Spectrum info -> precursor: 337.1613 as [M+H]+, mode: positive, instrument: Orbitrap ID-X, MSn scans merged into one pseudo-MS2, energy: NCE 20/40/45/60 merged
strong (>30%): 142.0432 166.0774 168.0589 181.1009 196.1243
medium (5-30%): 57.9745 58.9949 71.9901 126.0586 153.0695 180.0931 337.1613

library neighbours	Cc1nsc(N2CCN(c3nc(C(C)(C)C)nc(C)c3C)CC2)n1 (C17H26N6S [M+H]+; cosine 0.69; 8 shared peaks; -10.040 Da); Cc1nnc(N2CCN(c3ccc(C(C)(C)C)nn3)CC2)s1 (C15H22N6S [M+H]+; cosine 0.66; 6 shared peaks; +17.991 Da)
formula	C15H21FN6S
precursor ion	C15H22FN6S+
rdbe	8
smiles	Cc1nnc(N2CCN(c3ncnc(C(C)(C)C)c3F)CC2)s1
name	4-Tert-butyl-5-fluoro-6-(4-(5-methyl-1,3,4-thiadiazol-2-yl)piperazin-1-yl)pyrimidine
